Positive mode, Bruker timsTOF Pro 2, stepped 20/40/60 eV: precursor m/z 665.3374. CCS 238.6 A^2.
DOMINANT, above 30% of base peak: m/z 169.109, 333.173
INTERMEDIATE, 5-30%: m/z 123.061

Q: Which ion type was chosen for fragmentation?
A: [2M+H]+
Q: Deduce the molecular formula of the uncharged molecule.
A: C17H21FN4O2
Q: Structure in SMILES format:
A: CC(CC(=O)N1CCCC(c2nc(=O)[nH][nH]2)C1)c1ccc(F)cc1
